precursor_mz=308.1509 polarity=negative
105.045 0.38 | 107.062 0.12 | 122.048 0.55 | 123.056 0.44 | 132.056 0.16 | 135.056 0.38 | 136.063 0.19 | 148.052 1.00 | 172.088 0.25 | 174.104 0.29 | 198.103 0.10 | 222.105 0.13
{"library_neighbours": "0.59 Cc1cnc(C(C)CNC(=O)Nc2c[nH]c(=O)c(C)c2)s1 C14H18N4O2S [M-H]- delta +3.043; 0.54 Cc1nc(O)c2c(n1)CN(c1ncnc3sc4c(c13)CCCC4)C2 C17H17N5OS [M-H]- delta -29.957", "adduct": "[M-H]-", "formula": "C17H19N5O", "fragments": "174.104 C10H12N3-, 148.052 C7H6N3O-, 135.056 C7H7N2O-, 123.056 C6H7N2O-, 105.045 C6H5N2-", "rdbe": "11", "smiles": "Cc1nc(O)c2c(n1)CN(c1nc(C3CC3)nc3c1CCC3)C2", "instrument": "Bruker timsTOF Pro 2", "collision_energy": "60 eV", "ccs": "271.4"}
